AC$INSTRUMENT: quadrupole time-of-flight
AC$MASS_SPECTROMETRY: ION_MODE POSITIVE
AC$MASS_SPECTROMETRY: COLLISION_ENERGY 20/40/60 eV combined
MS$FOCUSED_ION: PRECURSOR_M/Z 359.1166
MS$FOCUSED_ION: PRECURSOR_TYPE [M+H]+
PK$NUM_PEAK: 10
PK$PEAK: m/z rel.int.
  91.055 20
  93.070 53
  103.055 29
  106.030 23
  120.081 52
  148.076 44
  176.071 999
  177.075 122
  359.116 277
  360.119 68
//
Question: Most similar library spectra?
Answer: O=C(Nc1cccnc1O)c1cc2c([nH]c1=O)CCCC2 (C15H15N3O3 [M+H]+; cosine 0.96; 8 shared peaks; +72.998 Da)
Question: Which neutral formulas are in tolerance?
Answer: C19H19ClN2O3 (+2.5 ppm), C15H17F3N4OS (+5.0 ppm), C12H24ClFN4OS2 (+8.1 ppm), C17H18F4N2S (-9.4 ppm); 105 CHNOPSFCl formulas within 10 ppm
Question: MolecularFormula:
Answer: C19H19ClN2O3
Question: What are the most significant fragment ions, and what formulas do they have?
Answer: 176.071 C10H10NO2+, 148.076 C9H10NO+, 120.081 C8H10N+, 93.070 C7H9+
Question: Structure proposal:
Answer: O=C(c1cc2c([nH]c1=O)CCCC2)N1CC(Oc2ccccc2Cl)C1
